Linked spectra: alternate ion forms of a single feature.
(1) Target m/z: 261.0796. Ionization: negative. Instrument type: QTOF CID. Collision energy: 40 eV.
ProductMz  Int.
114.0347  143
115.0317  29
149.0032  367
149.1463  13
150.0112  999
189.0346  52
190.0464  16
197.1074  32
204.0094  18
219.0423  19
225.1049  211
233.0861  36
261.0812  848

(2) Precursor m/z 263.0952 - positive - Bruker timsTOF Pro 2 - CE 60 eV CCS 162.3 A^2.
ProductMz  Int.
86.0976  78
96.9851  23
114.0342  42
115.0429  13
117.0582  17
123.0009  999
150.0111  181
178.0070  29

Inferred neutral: 262.0869 from 261.0796 as [M-H]-, 262.0879 from 263.0952 as [M+H]+
FORMULA	C14H15ClN2O
FRAGMENTS	from the [M-H]- precursor, 233.0861 C13H14ClN2-; 225.1049 C14H13N2O-; 150.0112 C8H5ClN-; 149.0032 C8H4ClN-; 114.0347 C8H4N-
SMILES	O=C(c1cc2cc(Cl)ccc2[nH]1)N1CCCCC1
